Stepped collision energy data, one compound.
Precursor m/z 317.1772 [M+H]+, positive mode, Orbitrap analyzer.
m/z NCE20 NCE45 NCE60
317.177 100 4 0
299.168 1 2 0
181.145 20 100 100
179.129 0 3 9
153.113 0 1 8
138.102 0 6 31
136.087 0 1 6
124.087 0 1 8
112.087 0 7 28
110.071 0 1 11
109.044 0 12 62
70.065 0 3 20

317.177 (C17H22FN4O+) rules the low-energy spectrum, and 181.145 (C9H17N4+) rules the high-energy one.
1. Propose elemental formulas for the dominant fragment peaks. 181.145 C9H17N4+, 138.102 C7H12N3+, 112.087 C5H10N3+, 110.071 C5H8N3+, 109.044 C7H6F+, 70.065 C4H8N+
2. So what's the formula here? C17H21FN4O
3. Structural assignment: CCn1ccnc1N1CCN(C(=O)Cc2ccc(F)cc2)CC1
